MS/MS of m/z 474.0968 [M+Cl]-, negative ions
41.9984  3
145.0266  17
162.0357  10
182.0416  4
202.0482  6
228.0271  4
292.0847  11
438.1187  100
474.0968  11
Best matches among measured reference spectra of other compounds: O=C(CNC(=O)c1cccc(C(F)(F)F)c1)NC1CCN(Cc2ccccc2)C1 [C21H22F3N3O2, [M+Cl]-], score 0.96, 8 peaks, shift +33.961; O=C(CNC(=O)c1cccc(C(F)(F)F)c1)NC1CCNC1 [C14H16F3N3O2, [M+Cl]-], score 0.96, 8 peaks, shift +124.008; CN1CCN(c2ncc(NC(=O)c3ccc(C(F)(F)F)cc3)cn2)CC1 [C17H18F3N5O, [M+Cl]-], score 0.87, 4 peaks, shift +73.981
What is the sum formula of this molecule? C21H21ClF3N3O2
Peak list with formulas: 438.1187 C21H20ClF3N3O2-; 202.0482 C9H7F3NO-; 162.0357 C9H5FNO-; 145.0266 C7H4F3-
In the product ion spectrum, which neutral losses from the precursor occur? ClH (hydrogen chloride) to 438.1187
Which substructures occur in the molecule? amide; tertiary amine; benzene ring; pyrrolidine; trifluoromethyl; aryl chloride
Can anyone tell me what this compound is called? CCR2 antagonist 4
Identify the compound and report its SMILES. O=C(CNC(=O)c1cccc(C(F)(F)F)c1)NC1CCN(Cc2ccc(Cl)cc2)C1
Instrument: Orbitrap ID-X, MSn scans merged into one pseudo-MS2
Collision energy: NCE 20/30/40/60 merged
